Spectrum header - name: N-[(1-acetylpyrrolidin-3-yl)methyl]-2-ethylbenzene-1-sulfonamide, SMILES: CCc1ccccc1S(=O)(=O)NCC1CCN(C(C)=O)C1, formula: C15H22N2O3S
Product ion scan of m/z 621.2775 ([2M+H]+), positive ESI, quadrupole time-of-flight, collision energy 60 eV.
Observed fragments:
**tall [above 30% of base peak]** 269.132 [C13H21N2O2S+]
**medium [5-30%]** 105.070 [C8H9+], 84.081 [C5H10N+]
**short [below 5%]** 169.033 [C8H9O2S+]
